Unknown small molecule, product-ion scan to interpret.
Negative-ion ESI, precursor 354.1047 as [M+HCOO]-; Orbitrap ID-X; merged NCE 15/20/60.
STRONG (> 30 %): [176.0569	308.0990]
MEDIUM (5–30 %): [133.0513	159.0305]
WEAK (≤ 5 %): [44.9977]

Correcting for [M+HCOO]-, the parent compound comes out at 354.1047 - 44.9982 = 309.1065 Da.
formula_candidates=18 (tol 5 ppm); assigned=C12H15N5O5; error=-2.7 ppm; rdbe=8
Fragment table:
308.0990 C12H14N5O5-, loss of formic acid from the adduct (CH2O2)
133.0513 C5H9O4-, loss of C8H7N5O3
Possible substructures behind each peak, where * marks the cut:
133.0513 *C1OC(CO)C(O)C1O
Q: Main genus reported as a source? Streptomyces
What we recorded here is sangivamycin, with formula C12H15N5O5 and SMILES NC(=O)c1cn(C2OC(CO)C(O)C2O)c2ncnc(N)c12.
